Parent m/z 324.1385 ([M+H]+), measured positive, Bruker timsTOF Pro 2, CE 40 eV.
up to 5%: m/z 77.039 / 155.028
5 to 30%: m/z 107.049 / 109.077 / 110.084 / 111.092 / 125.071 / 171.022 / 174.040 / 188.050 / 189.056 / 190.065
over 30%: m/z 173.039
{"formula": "C15H21N3O3S", "smiles": "Cc1nn(C)c(C)c1S(=O)(=O)NC(C)COc1ccccc1", "name": "1,3,5-trimethyl-N-(1-phenoxypropan-2-yl)-1H-pyrazole-4-sulfonamide"}
